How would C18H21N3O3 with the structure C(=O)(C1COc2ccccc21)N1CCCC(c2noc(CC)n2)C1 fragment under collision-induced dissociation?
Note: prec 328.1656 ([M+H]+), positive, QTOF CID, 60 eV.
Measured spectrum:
91.0549:1.00[C7H7+]  126.1034:0.24[C6H12N3+]  119.0500:0.14[C8H7O+]  109.0768:0.06[C6H9N2+]  65.0391:0.03[C5H5+]
